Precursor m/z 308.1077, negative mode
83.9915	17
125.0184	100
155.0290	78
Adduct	[M-H]-
Formula	C14H19N3O3S
Name	3-[(1S,2S,4R,5R)-4-(hydroxymethyl)bicyclo[3.1.0]hexan-2-yl]-1-{4H,6H,7H-pyrano[4,3-d][1,3]thiazol-2-yl}urea
Smiles	O=C(Nc1nc2c(s1)COCC2)NC1CC(CO)C2CC12
Instrument	Bruker timsTOF Pro 2
Collision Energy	20/40/60 eV combined
Ccs	176.7
